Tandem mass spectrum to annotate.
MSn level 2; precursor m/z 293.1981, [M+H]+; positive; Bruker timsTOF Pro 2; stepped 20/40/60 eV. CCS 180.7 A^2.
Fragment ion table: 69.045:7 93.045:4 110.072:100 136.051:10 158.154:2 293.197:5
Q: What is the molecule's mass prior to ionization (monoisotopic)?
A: 292.1899
Q: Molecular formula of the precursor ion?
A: C15H25N4O2+
Q: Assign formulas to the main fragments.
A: 136.051 C6H6N3O+, 110.072 C5H8N3+, 69.045 C3H5N2+
Q: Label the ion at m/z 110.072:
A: C5H8N3+
Q: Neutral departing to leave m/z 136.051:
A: C9H19NO
Q: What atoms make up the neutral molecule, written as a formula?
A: C15H24N4O2
Q: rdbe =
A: 6
Q: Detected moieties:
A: urea; pyrimidine
Q: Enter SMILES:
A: n1c(NC(=O)NCC2CCOC2C(C)(C)C)ccnc1C
